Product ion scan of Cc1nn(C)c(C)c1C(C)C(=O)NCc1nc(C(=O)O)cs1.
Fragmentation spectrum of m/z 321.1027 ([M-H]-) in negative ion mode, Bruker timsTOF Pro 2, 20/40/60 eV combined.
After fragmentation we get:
m/z (Th) | Abundance
277.1127 | 100
113.0176 | 49
236.0864 | 10
321.1029 | 7
243.1251 | 3
70.9836 | 2
